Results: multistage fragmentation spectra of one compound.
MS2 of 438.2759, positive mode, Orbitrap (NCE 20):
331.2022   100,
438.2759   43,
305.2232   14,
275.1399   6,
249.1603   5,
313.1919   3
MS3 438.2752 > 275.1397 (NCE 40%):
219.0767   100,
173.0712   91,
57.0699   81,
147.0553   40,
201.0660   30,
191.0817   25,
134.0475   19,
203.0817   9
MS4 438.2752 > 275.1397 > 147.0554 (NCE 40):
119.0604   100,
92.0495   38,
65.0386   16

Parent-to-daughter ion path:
C26H36N3O3+ -(C11H17N)-> C15H19N2O3+ -(C7H12O2)-> C8H7N2O+
Ion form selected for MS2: [M+H]+
So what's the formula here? C26H35N3O3
Classification: Benzene and substituted derivatives / N-phenylureas
Proposed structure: Cc1ccc(NC(=O)Nc2cc(C3CC3C(=O)O)ccc2N(CC(C)C)CC(C)C)cc1
What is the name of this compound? IDO-IN-4
